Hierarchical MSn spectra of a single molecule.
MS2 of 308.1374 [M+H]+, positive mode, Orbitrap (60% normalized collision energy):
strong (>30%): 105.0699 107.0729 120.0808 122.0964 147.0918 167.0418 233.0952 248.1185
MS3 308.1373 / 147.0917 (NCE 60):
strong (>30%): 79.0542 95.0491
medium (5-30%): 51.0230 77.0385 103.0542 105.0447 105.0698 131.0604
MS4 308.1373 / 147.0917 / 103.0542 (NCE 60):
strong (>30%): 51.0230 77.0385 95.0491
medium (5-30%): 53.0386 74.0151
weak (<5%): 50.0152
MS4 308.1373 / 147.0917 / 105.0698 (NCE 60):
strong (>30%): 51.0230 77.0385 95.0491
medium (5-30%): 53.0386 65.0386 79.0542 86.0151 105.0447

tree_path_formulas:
C16H17F3N3+, minus C7H6F3N gives C9H11N2+, minus CH4N2 gives C8H7+
C16H17F3N3+, minus C7H6F3N gives C9H11N2+, minus CH2N2 gives C8H9+
Question: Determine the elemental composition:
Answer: C16H16F3N3
Question: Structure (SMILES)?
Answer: c1(C(F)(F)F)ccccc1N=C(N)Nc1cc(C)cc(C)c1
Question: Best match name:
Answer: 1A-116
